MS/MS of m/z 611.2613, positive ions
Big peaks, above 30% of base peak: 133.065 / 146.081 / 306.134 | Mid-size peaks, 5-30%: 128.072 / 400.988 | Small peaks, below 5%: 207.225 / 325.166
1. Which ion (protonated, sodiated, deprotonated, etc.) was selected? [2M+H]+
2. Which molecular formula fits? C16H19NO5
3. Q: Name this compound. 2-[4-(3,4-dihydro-2H-1-benzopyran-4-carbonyl)morpholin-3-yl]acetic acid
4. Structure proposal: O=C(O)CC1COCCN1C(=O)C1CCOc2ccccc21
5. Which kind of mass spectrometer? Bruker timsTOF Pro 2
6. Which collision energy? stepped 20/40/60 eV
7. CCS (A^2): 221.2
